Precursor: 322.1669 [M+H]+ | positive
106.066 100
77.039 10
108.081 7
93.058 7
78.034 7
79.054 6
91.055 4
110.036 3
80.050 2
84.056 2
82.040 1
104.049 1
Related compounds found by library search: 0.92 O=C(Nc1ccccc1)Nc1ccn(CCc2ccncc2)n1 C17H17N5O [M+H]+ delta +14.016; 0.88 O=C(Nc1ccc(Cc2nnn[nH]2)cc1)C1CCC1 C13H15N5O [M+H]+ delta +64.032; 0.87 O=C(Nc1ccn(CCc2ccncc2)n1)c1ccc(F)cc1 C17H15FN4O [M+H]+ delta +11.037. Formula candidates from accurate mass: C18H19N5O (+2.1 ppm), C13H25FN3O3P (-6.6 ppm), C11H24N5O4P (+9.4 ppm); 26 CHNOPSFCl formulas within 10 ppm. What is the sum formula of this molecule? C18H19N5O. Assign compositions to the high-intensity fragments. 108.081 C7H10N+, 106.066 C7H8N+, 93.058 C6H7N+, 78.034 C5H4N+, 77.039 C6H5+. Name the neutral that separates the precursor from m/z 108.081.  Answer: C11H10N4O. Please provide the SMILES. Cc1ccc(NC(=O)Nc2ccn(CCc3ccncc3)n2)cc1. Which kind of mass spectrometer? Bruker timsTOF Pro 2. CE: 60 eV. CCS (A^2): 177.5.
